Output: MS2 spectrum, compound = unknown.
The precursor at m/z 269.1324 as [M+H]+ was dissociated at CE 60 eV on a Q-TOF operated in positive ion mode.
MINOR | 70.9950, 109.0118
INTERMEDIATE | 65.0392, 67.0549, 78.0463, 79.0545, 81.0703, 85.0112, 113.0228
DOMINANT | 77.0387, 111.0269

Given [M+H]+, one obtains M = 269.1324 - 1.0073 = 268.1251 Da.
Mass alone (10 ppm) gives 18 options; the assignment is C13H20N2O2S, error +2.1 ppm, RDBE 5.
Subformula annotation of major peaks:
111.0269 C6H7S+, loss of C7H14N2O2
109.0118 C6H5S+, loss of C7H16N2O2
85.0112 C4H5S+, loss of C9H16N2O2
81.0703 C6H9+, loss of C7H12N2O2S
79.0545 C6H7+, loss of C7H14N2O2S
78.0463 C6H6+, loss of C7H15N2O2S
77.0387 C6H5+, loss of C7H16N2O2S
67.0549 C5H7+, loss of C8H14N2O2S
65.0392 C5H5+, loss of C8H16N2O2S
Observed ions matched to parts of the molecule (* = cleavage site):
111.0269 *C(C)c1cccs1
109.0118 *C(C)c1cccs1
85.0112 *c1cccs1
81.0703 *CC1(*)CCCC1
Annotation: CC(NC(=O)NC1(CO)CCCC1)c1cccs1, C13H20N2O2S
